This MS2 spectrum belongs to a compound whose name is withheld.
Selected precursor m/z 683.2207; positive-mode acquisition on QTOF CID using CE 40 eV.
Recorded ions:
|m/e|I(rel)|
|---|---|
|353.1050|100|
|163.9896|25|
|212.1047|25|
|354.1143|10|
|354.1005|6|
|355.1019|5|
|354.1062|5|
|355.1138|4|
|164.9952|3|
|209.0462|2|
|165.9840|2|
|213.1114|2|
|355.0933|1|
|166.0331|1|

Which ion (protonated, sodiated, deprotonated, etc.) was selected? [2M+Na]+
Interpreted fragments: 212.1047 C12H15NNaO+, 163.9896 C4H3N3NaOS+
Q: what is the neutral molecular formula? C16H18N4O2S
Equivalents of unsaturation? 10
What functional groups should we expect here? urea; benzene ring; furan
Propose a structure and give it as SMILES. CCN(C(=O)Nc1nnc(C)s1)C(C)c1cc2ccccc2o1
